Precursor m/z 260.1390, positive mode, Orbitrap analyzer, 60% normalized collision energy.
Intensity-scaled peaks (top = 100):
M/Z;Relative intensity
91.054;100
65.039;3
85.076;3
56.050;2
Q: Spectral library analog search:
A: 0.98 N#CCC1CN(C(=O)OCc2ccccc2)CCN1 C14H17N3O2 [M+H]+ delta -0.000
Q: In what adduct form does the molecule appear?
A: [M+H]+
Q: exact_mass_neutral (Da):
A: 259.1321
Q: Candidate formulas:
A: C14H17N3O2 (-1.4 ppm), C9H18ClN7 (+1.9 ppm), C6H19ClFN7O (-2.5 ppm), C7H14FN9O (+4.6 ppm); 8 CHNOPSFCl formulas within 5 ppm
Q: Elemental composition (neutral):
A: C14H17N3O2
Q: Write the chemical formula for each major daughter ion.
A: 91.054 C7H7+, 65.039 C5H5+
Q: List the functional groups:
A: secondary amine, nitrile, carbamate, benzene ring, piperazine
Q: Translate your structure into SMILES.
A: C(=O)(OCc1ccccc1)N1CCNCC1CC#N
